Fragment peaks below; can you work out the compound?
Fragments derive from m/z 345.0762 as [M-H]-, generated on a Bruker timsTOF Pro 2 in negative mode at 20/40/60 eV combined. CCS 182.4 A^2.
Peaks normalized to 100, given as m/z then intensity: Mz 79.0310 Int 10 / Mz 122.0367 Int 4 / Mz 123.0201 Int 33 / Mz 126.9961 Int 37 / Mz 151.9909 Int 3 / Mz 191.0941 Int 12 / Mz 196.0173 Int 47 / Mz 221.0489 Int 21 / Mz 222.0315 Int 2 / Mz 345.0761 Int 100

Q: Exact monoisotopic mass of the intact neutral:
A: 346.0833
Q: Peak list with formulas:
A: 221.0489 C11H10ClN2O-, 196.0173 C9H7ClNO2-, 191.0941 C9H11N4O-, 126.9961 C6H4ClO-, 79.0310 C4H3N2-
Q: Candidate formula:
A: C16H15ClN4O3
Q: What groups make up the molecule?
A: amide, phenol, benzene ring, piperazine, aryl chloride
Q: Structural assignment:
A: O=C(c1cnccn1)N1CCN(C(=O)c2cc(Cl)ccc2O)CC1
